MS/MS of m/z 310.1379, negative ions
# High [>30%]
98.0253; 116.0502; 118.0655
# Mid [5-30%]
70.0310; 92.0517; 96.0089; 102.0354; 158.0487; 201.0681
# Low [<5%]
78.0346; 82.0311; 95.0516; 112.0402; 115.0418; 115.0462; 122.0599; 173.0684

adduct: [M-H]-
neutral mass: 311.1445
candidate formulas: C8H19F2N9S (-0.1 ppm), C15H19F2N3O2 (+2.1 ppm), C13H24F2NO3P (-3.2 ppm), C14H24ClF2NO2 (-3.8 ppm), C15H22FN3OS (-5.1 ppm); 27 CHNOPSFCl formulas within 10 ppm
formula: C15H19F2N3O2
fragments: 158.0487 C9H6N2O-; 118.0655 C8H8N-; 116.0502 C8H6N-; 98.0253 C4H4NO2-; 70.0310 C3H4NO-
rdbe: 7
smiles: CN1C(=O)CC(C(=O)NCCC(C)(F)F)C1c1cccnc1
instrument: Bruker timsTOF Pro 2
collision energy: 60 eV
